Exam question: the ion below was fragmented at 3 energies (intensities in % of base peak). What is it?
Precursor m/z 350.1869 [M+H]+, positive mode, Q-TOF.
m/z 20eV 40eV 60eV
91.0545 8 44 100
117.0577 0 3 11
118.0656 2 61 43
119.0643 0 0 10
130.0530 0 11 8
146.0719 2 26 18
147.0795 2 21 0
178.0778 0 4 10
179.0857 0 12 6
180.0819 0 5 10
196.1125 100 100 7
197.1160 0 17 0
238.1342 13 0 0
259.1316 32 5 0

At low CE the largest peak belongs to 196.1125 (C14H14N+); by high CE, 91.0545 (C7H7+) is largest.
List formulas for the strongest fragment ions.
259.1316 C14H17N3O2+; 238.1342 C15H16N3+; 196.1125 C14H14N+; 179.0857 C14H11+; 146.0719 C8H8N3+; 130.0530 C8H6N2+; 118.0656 C8H8N+; 117.0577 C8H7N+
Which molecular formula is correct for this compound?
C21H23N3O2
Translate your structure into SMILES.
o1nc(CNc2ccccc2Cc2ccccc2)nc1C1CCOCC1
